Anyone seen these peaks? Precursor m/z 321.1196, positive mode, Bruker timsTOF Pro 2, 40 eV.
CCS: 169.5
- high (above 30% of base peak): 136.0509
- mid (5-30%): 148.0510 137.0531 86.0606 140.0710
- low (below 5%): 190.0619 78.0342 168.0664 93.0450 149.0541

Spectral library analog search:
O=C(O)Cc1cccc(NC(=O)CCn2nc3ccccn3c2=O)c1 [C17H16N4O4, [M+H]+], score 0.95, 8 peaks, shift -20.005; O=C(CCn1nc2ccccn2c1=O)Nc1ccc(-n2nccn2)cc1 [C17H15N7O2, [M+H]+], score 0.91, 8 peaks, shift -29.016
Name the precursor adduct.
[M+H]+
Candidate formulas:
C14H16N4O5 (+0.8 ppm), C10H21FO10 (+1.4 ppm), C15H17FN4OS (+5.0 ppm); 62 CHNOPSFCl formulas within 10 ppm
Assigned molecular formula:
C14H16N4O5
What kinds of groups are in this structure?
carboxylic acid; amide; pyridine; morpholine
Report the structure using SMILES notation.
O=C(O)C1COCCN1C(=O)CCn1nc2ccccn2c1=O
